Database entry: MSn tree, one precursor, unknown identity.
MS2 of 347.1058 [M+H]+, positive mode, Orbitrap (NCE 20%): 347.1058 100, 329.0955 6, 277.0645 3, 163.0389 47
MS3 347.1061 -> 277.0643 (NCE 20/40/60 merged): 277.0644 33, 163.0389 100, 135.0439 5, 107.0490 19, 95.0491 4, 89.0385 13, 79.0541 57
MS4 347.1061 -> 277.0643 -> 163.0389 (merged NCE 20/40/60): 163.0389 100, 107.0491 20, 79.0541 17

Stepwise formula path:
C17H19N2O4S+ -(C4H6O)-> C13H13N2O3S+ -(C4H6N2S)-> C9H7O3+
{"formula": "C17H18N2O4S", "smiles": "O=C(O)Cc1cccc(C(=O)Nc2ncc(CC3CCCO3)s2)c1"}
